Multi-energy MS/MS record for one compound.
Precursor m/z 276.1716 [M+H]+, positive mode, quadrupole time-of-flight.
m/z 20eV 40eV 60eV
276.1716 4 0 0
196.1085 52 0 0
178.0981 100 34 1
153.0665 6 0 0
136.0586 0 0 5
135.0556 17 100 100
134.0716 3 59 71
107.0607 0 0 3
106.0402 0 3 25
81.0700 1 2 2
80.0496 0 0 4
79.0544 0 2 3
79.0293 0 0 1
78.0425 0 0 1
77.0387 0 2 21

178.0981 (C9H12N3O+) rules the low-energy spectrum, and 135.0556 (C7H7N2O+) rules the high-energy one.
Q: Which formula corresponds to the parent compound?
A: C15H21N3O2
Q: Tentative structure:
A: O=C(c1n[nH]c2c1CCC2)N1CCOCC12CCCC2
